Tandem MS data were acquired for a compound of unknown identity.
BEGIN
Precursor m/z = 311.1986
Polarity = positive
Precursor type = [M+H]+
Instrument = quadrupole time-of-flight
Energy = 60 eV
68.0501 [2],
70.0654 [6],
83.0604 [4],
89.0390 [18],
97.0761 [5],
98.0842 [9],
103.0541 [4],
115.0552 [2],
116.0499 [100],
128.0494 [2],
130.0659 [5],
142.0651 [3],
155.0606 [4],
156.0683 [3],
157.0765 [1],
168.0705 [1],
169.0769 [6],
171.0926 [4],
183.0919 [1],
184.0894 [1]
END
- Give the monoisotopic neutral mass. 310.1906
- Elemental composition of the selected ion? C17H23N6+
- Fragment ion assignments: 116.0499 C8H6N+, 98.0842 C5H10N2+, 89.0390 C7H5+
- Peak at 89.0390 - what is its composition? C7H5+
- What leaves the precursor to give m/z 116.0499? C9H17N5
- What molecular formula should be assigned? C17H22N6
- IHD? 10
- What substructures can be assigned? tertiary amine, nitrile, benzene ring, piperazine
- Please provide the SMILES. Cc1nnc(CN2CCN(Cc3ccc(C#N)cc3)CC2)n1C
